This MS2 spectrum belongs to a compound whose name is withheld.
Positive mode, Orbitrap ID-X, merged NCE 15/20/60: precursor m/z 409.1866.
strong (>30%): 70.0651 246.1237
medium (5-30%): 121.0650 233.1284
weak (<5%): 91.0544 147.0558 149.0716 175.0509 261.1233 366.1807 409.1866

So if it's [M+H]+, the molecule itself is 409.1866 - 1.0073 = 408.1793 Da.
With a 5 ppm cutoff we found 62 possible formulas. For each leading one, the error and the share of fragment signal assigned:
C17H25ClN8O2 +1.0 ppm, 100%
C22H24N4O4 -1.1 ppm, 100%
C16H25N8O3P +1.5 ppm, 100%
Parsimony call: C22H24N4O4 (-1.1 ppm, RDBE 13) beats C17H25ClN8O2, which covers the fragments equally but needs more heteroatom kinds.
MS2 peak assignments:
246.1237 C13H16N3O2+, loss of C9H9NO2
233.1284 C13H17N2O2+, loss of C9H8N2O2
121.0650 C8H9O+, loss of C14H16N4O3
70.0651 C4H8N+, loss of C18H17N3O4; pyrrolinium (proline/pyrrolidine immonium)
Which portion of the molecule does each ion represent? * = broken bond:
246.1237 *N1CCCC1c1nc(-c2ccc(OC)cc2)no1
233.1284 *C1CCCN1C(=O)NCc1cccc(OC)c1
121.0650 *Cc1cccc(OC)c1
70.0651 *C1CCCN1*
Annotated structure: 2-[3-(4-METHOXYPHENYL)-1,2,4-OXADIAZOL-5-YL]-N-[(3-METHOXYPHENYL)METHYL]PYRROLIDINE-1-CARBOXAMIDE (C22H24N4O4), COc1ccc(-c2noc(C3CCCN3C(=O)NCc3cccc(OC)c3)n2)cc1
